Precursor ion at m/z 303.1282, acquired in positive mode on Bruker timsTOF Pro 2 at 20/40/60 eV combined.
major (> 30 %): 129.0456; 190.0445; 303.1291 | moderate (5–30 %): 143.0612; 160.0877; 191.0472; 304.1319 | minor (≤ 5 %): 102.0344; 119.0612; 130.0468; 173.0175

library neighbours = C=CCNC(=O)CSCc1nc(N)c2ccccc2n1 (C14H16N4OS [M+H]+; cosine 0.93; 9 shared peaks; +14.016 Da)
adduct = [M+H]+
formula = C15H18N4OS
fragments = 190.0445 C9H8N3S+, 173.0175 C9H5N2S+, 160.0877 C9H10N3+, 143.0612 C9H7N2+, 129.0456 C8H5N2+
smiles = Nc1nc(CSC2CCCCNC2=O)nc2ccccc12
